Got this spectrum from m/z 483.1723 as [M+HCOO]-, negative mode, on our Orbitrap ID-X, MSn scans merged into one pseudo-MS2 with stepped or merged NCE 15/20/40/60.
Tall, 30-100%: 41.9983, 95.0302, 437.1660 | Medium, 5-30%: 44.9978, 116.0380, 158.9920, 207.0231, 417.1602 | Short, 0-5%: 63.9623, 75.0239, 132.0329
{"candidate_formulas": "C25H27ClF4 (+0.8 ppm), C20H27FN4O4S (+0.9 ppm), C16H26F3N6O3P (-3.5 ppm), C15H27F5N4O3S (+3.9 ppm), C21H36Cl2O3S (-4.8 ppm); 106 CHNOPSFCl formulas within 5 ppm", "formula": "C20H27FN4O4S", "name": "3-[2-(4-FLUOROBENZENESULFONYL)ETHYL]-N-[3-(3-METHYLPIPERIDIN-1-YL)PROPYL]-1,2,4-OXADIAZOLE-5-CARBOXAMIDE", "smiles": "N1(CCCNC(=O)c2nc(CCS(=O)(=O)c3ccc(F)cc3)no2)CCCC(C)C1"}
